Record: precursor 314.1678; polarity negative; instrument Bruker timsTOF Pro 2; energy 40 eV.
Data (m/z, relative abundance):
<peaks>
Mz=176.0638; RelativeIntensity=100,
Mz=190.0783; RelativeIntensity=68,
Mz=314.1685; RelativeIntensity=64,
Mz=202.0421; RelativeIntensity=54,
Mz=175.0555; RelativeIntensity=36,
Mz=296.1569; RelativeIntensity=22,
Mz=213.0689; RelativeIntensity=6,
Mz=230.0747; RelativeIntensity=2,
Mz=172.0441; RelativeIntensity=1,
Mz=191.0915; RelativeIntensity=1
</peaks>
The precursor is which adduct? [M-H]-. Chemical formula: C18H22FN3O. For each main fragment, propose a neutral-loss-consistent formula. 202.0421 C10H5FN3O-; 190.0783 C10H9FN3-; 176.0638 C9H7FN3-. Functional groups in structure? amide, benzene ring, imidazole, aryl fluoride. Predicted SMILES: Cn1cnc(-c2ccc(F)cc2)c1NC(=O)CCC1CCCC1.
